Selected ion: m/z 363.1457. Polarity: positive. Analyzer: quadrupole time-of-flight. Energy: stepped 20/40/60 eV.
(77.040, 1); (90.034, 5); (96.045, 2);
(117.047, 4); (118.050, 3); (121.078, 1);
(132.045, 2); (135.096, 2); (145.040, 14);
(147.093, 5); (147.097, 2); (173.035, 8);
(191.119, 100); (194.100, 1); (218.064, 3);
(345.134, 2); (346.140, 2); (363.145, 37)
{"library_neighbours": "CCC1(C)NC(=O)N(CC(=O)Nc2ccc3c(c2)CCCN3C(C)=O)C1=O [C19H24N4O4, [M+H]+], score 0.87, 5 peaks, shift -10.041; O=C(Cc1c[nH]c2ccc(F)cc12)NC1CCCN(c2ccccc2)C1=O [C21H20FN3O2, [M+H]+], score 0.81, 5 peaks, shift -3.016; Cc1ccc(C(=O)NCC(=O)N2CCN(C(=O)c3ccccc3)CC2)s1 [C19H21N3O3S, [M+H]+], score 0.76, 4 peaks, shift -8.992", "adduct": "[M+H]+", "formula": "C20H18N4O3", "fragments": "191.119 C11H15N2O+; 173.035 C9H5N2O2+; 145.040 C8H5N2O+", "rdbe": "14", "smiles": "n1[nH]c2ccccc2c(=O)c1C(=O)Nc1cccc(N2CCCCC2=O)c1"}
